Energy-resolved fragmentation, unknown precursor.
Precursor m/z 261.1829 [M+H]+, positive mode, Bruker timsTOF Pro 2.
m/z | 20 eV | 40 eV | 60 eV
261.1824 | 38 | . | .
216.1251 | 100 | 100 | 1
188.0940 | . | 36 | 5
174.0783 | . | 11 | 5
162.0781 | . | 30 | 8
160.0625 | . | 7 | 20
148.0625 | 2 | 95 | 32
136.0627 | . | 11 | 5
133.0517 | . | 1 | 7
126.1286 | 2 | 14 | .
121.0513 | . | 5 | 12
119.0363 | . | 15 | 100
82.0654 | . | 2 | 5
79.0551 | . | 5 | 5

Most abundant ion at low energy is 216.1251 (C11H14N5+); at high energy it is 119.0363 (C5H3N4+).
Determine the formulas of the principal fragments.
216.1251 C11H14N5+; 188.0940 C9H10N5+; 174.0783 C8H8N5+; 162.0781 C7H8N5+; 160.0625 C7H6N5+; 148.0625 C6H6N5+; 136.0627 C5H6N5+; 126.1286 C8H16N+
From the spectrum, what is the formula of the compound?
C13H20N6
Structure, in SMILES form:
C1CC(CN(C)C)CCN1c1ncnc2[nH]ncc12
